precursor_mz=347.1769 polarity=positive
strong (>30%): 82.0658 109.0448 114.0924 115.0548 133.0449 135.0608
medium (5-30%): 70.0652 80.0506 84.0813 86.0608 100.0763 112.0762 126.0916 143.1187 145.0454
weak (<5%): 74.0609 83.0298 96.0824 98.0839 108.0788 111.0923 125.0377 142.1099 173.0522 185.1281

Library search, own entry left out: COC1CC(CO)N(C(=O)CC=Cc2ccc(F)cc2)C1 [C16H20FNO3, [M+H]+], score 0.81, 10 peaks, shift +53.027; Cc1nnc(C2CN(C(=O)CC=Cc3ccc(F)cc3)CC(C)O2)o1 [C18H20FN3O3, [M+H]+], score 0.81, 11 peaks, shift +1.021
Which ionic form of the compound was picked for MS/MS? [M+H]+
Provide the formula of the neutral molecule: C19H23FN2O3
Telltale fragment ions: 109.0448 = fluorobenzyl; 100.0763 = methylene-morpholinium; 84.0813 = tetrahydropyridinium (piperidine type)
Resolved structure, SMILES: CC(=O)N1CCOC2CCN(C(=O)CC=Cc3ccccc3F)CC21
MS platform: Bruker timsTOF Pro 2
Collision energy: 60 eV
Collision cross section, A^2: 182.4
